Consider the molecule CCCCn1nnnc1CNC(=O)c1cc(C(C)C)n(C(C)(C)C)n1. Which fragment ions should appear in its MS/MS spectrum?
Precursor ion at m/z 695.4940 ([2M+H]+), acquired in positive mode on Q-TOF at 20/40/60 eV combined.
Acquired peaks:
292.1882 [100] "C13H22N7O+"; 348.2513 [89] "C17H30N7O+"; 137.0716 [65] "C7H9N2O+"; 166.0987 [16] "C8H12N3O+"; 236.1255 [4] "C9H14N7O+"; 249.1721 [3]
Ion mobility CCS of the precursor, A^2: 266.9
